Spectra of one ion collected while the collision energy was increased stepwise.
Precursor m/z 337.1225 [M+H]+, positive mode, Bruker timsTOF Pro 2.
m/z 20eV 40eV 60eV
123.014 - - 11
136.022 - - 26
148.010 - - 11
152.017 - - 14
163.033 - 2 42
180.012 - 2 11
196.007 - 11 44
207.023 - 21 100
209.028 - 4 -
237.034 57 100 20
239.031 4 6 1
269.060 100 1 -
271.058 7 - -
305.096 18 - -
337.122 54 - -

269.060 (C11H13N2O4S+) dominates at low energy and 207.023 (C9H7N2O2S+) at high energy.
1. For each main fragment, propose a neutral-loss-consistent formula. 305.096 C15H17N2O3S+; 269.060 C11H13N2O4S+; 237.034 C10H9N2O3S+; 207.023 C9H7N2O2S+; 163.033 C8H7N2S+; 148.010 C7H4N2S+
2. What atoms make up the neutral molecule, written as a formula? C16H20N2O4S
3. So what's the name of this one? cyclopentyl 4-methoxy-2-(methoxymethyl)-5-methylthieno[2,3-d]pyrimidine-6-carboxylate
4. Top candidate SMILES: COCc1nc(OC)c2c(C)c(C(=O)OC3CCCC3)sc2n1
